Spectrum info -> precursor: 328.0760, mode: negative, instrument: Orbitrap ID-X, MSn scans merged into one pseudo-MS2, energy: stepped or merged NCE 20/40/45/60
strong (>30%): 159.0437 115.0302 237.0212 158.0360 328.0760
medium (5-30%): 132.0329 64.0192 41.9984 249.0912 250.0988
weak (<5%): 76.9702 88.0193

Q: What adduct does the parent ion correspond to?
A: [M-H]-
Q: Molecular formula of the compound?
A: C16H15N3O3S
Q: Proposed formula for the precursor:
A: C16H14N3O3S-
Q: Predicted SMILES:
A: CS(=O)(=O)Nc1ccc2ncn(Cc3ccccc3)c(=O)c2c1
Q: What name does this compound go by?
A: N-(3-benzyl-4-oxo-3,4-dihydroquinazolin-6-yl)methanesulfonamide
